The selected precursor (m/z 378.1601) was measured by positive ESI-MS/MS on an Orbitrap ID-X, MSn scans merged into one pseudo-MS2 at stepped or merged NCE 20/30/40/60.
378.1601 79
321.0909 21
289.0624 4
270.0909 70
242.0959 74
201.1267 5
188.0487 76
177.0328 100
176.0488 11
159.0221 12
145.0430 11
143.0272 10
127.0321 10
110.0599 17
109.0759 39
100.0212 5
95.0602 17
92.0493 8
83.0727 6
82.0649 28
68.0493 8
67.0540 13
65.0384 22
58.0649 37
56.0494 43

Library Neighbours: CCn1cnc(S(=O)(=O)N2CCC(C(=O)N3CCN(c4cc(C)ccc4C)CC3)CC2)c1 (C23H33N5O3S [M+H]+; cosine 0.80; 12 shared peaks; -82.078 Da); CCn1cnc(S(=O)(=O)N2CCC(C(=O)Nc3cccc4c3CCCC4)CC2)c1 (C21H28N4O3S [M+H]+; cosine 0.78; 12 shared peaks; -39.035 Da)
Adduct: [M+H]+
Formula: C17H23N5O3S
Fragments: 270.0909 C11H16N3O3S+; 242.0959 C10H16N3O2S+; 188.0487 C6H10N3O2S+; 109.0759 C6H9N2+; 82.0649 C5H8N+; 65.0384 C5H5+; 58.0649 C3H8N+; 56.0494 C3H6N+
Rdbe: 9
Smiles: CCn1cnc(S(=O)(=O)N2CCC(C(=O)Nc3ncccc3C)CC2)c1
